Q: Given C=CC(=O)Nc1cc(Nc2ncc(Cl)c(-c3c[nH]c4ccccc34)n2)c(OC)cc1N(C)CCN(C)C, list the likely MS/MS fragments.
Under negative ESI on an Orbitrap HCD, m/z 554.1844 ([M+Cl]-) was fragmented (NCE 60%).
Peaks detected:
#Ion m/z	Height	label
243.0438	0.419	C12H8ClN4-
257.1027	0.374
304.1189	0.361
305.1221	0.538
375.0777	0.307
389.0895	0.367
459.1334	1.000	C24H20ClN6O2-
